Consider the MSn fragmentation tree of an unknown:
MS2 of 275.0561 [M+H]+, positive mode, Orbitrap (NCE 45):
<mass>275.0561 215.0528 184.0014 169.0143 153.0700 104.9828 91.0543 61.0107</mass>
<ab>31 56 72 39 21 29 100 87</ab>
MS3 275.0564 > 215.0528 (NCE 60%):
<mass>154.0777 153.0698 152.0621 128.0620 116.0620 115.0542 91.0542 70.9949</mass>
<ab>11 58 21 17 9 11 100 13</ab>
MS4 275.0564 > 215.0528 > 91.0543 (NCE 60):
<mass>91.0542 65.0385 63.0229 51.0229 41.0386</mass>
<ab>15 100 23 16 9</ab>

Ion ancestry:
C15H15OS2+ -(C2H4S)-> C13H11OS+
What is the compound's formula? C15H14OS2. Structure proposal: O=C1C(=Cc2ccccc2)CCC1=C1SCCS1.
